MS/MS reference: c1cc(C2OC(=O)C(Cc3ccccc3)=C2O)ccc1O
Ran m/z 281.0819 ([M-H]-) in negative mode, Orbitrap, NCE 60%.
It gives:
93.0342 <29%>[C6H5O-] 115.0549 <15%>[C9H7-] 117.0343 <43%>[C8H5O-] 119.0501 <11%>[C8H7O-] 143.0499 <100%>[C10H7O-] 206.0730 <8%>[C15H10O-] 207.0806 <6%>[C15H11O-] 219.0807 <9%>[C16H11O-]
